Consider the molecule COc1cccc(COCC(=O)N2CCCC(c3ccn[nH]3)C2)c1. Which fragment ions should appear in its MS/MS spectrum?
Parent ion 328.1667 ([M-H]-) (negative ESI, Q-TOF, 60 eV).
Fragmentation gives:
81.0480 10; 93.0468 6 C5H5N2-; 106.0425 100 C5H4N3-; 107.0642 5; 149.0924 4; 150.1054 36 C8H12N3-
